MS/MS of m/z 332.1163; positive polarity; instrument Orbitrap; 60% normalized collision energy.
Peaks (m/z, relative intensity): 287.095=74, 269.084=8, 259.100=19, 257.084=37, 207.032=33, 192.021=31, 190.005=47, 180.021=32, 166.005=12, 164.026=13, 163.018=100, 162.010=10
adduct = [M+H]+
neutral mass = 331.1088
precursor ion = C17H19ClN3O2+
neutral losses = CH3NO (formamide (or NH3 + CO)) to 287.095
formula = C17H18ClN3O2
rdbe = 10
groups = amide; benzene ring; pyridine; aryl chloride
smiles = NC(=O)C1(NC(=O)c2ccc(Cl)c3ncccc23)CCCCC1
